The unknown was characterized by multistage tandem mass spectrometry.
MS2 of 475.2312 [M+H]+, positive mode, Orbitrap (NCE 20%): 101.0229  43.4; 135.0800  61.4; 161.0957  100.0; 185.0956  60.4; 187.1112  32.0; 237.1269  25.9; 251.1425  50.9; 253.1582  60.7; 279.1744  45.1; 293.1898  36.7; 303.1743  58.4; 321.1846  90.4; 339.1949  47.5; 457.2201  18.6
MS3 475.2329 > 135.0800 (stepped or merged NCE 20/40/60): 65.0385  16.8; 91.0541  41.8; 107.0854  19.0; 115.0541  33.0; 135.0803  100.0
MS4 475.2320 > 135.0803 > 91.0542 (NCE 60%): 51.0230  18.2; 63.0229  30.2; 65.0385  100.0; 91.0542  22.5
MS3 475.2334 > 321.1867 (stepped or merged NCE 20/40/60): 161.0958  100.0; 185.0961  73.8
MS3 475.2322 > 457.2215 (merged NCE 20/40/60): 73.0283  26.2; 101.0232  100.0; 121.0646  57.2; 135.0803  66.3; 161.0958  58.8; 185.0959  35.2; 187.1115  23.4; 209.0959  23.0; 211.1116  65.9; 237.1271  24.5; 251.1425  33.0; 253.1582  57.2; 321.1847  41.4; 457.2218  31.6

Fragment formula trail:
C26H35O8+ -(C17H24O7)-> C9H11O+ -(C2H4O)-> C7H7+
C26H35O8+ -(C4H10O6)-> C22H25O2+
C26H35O8+ -(H2O)-> C26H33O7+
FORMULA: C26H34O8
CLASS: Pregnane steroids
SMILES: CC1CC2C(C(O)CC3(C)C2CCC3(O)C(=O)COC(=O)CCC(=O)O)C2(C)C=CC(=O)C=C12
NAME: Methylprednisolone hemisuccinate
